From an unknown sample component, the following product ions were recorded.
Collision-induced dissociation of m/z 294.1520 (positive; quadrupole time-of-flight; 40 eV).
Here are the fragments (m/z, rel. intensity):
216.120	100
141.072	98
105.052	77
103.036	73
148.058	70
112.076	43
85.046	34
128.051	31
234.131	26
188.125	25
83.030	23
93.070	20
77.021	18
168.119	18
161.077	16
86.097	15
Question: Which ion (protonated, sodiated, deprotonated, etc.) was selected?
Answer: [M+H]+
Question: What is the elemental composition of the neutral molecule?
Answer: C13H21F2NO4
Question: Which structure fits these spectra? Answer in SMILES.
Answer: CCC(CC)(NC(=O)C(F)(F)C1(O)CCC1)C(=O)OC
